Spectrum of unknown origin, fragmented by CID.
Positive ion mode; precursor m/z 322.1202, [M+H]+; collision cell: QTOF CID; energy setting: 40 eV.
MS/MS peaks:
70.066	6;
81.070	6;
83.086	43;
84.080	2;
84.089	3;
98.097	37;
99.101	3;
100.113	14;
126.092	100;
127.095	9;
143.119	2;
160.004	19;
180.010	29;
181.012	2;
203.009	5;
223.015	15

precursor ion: C13H19F3N3OS+
fragments: 126.092 C7H12NO+, 98.097 C6H12N+, 83.086 C6H11+
formula: C13H18F3N3OS
groups: urea, thiazole, trifluoromethyl
smiles: O=C(NCCc1nc(C(F)(F)F)cs1)N1CCCCCC1
name: N-{2-[4-(trifluoromethyl)-1,3-thiazol-2-yl]ethyl}azepane-1-carboxamide
